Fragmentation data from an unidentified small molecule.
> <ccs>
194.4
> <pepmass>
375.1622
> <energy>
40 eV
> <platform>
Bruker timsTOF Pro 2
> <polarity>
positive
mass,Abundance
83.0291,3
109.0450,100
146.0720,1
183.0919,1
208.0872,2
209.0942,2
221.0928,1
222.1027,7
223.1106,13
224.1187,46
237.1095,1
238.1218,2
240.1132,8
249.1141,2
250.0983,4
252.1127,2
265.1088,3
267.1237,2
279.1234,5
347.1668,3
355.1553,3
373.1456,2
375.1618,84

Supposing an [M+H]+ ion, M works out to 375.1622 - 1.0073 = 374.1549 Da.
Mass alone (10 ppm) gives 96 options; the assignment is C22H19FN4O, error +1.7 ppm, RDBE 15.
Observed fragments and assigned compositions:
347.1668 C21H20FN4+, loss of carbon monoxide (CO)
279.1234 C16H15N4O+, loss of C6H5F
265.1088 C15H13N4O+, loss of C7H7F
250.0983 C15H12N3O+, loss of C7H8FN
224.1187 C14H14N3+, loss of C8H6FNO
222.1027 C14H12N3+, loss of C8H8FNO
109.0450 C7H6F+, loss of C15H14N4O; fluorobenzyl
Best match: N-[(2-fluorophenyl)methyl]-1,3-dimethyl-6-phenyl-1H-pyrazolo[3,4-b]pyridine-4-carboxamide (C22H19FN4O), SMILES Cc1nn(C)c2nc(-c3ccccc3)cc(C(=O)NCc3ccccc3F)c12
